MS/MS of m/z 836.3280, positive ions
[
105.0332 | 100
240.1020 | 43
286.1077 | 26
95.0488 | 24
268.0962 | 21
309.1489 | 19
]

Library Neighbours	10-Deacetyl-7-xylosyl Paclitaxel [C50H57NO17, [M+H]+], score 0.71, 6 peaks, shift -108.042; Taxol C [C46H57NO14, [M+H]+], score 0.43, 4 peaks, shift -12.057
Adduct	[M+H-H2O]+
Formula	C47H51NO14
Diagnostic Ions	105.0332 = benzoyl
Rdbe	23
Smiles	OC12CC(OC(=O)C(O)C(NC(=O)c3ccccc3)c3ccccc3)C(C)=C(C(OC(C)=O)C(=O)C3(C)C(O)CC4OCC4(OC(C)=O)C3C1OC(=O)c1ccccc1)C2(C)C
Main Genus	Taxus
Instrument	Orbitrap ID-X
Collision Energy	NCE 15/20/60 merged
